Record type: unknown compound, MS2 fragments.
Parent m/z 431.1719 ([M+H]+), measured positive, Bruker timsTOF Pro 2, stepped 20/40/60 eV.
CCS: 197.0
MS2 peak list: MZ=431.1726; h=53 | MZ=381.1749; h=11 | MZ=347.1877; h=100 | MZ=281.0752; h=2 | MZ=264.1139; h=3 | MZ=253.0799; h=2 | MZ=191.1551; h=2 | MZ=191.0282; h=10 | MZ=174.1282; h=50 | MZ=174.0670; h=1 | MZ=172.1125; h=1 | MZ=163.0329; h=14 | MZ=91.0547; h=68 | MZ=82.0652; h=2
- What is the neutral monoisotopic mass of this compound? 430.1639
- Composition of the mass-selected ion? C22H25F2N4OS+
- Which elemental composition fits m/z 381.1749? C21H25N4OS+
- Anyone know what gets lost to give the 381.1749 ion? CF2
- So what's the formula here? C22H24F2N4OS
- Rings/DBs: 12
- Present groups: amide, tertiary amine, thioether, benzene ring, piperidine, imidazole
- Deduced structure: O=C(Cn1c(SC(F)F)nc2ccccc21)NC1CCN(Cc2ccccc2)CC1
